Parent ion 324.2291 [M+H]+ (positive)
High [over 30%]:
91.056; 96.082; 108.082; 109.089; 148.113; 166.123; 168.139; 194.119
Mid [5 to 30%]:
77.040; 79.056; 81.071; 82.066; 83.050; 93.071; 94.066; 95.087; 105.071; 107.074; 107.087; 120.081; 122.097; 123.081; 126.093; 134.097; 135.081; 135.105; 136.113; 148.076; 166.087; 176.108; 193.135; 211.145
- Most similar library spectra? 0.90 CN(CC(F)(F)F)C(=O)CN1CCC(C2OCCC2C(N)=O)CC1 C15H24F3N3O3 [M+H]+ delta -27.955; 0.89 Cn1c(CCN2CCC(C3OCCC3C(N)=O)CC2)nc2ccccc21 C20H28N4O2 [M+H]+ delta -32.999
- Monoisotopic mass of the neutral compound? 323.2209
- Formula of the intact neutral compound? C17H29N3O3
- Functional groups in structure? amide; tertiary amine; piperidine
- Top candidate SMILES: NC(=O)C1CCOC1C1CCN(CC(=O)N2CCCCC2)CC1
- MS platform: Bruker timsTOF Pro 2
- Which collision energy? 60 eV
- CCS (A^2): 184.1
